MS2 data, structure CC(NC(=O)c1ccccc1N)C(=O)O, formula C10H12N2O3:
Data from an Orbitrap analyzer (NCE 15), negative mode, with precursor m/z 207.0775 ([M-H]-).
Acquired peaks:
strong (>30%): 189.066 [C10H9N2O2-]
medium (5-30%): 136.040 145.040 [C8H5N2O-] 207.077 [C10H11N2O3-]
